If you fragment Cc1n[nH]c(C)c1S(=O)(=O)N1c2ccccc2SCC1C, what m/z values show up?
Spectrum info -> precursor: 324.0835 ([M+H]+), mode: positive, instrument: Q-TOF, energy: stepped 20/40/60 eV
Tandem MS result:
strong (>30%): 150.0379 165.0613
medium (5-30%): 95.0608 96.0686 97.0764 117.0579 130.0658 131.0734 149.0303 161.0389 164.0540 324.0844
weak (<5%): 109.0112
